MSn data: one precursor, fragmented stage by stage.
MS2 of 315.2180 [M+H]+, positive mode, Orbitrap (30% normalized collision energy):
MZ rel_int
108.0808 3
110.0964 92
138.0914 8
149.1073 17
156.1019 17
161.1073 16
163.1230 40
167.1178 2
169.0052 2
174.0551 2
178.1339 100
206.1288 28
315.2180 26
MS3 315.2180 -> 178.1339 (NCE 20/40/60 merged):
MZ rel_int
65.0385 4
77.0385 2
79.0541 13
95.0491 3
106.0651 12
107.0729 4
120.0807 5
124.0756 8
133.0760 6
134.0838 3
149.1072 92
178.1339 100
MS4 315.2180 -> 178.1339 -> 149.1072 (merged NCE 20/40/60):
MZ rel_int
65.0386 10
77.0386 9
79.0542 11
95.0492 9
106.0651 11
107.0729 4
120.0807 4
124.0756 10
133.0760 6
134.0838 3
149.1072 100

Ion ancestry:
C18H27N4O+ -(C8H11NO)-> C10H16N3+ -(CH3N)-> C9H13N2+
- Molecular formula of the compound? C18H26N4O
- What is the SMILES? CN(C)c1nccc2c1CN(C(=O)C13CCCC1NCC3)CC2
